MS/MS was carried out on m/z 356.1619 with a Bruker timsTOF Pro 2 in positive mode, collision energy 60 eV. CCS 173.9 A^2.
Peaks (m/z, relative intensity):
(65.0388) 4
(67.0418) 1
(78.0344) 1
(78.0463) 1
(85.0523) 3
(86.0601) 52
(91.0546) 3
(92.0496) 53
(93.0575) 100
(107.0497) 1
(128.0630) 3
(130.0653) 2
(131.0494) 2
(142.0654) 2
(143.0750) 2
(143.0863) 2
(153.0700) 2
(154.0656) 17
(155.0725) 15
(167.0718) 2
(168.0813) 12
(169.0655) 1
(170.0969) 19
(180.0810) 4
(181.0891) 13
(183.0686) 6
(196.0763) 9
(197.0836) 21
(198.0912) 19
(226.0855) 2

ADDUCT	[M+H]+
FORMULA	C19H21N3O4
SMILES	c1ccc(CC(=O)N2CCOCC2C(N)=O)cc1OCc1cccnc1
